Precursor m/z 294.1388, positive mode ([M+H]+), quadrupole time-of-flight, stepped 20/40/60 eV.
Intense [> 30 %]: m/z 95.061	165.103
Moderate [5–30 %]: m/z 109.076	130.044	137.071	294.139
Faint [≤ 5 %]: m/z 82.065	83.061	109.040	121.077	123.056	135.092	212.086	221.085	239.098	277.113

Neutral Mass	293.1310
Formula	C13H19N5OS
Rdbe	7
Smiles	CCc1nsc(NC2CCCOC2c2cnn(C)c2)n1
